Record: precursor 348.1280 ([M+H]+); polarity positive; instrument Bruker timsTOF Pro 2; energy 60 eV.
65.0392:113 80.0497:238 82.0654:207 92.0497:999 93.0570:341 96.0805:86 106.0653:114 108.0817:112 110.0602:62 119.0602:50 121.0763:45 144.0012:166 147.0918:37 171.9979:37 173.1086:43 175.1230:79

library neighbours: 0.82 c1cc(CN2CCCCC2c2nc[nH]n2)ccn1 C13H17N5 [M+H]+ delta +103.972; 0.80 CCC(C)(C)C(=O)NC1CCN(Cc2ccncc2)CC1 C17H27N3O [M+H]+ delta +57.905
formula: C18H19ClFN3O
precursor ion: C18H20ClFN3O+
fragments: 175.1230 C11H15N2+, 144.0012 C6H4ClFN+, 106.0653 C7H8N+, 96.0805 C6H10N+, 93.0570 C6H7N+, 92.0497 C6H6N+, 82.0654 C5H8N+, 80.0497 C5H6N+
rdbe: 10
groups: amide, tertiary amine, benzene ring, pyridine, piperidine, aryl fluoride, aryl chloride
smiles: O=C(Nc1ccc(F)c(Cl)c1)C1CCN(Cc2ccncc2)CC1
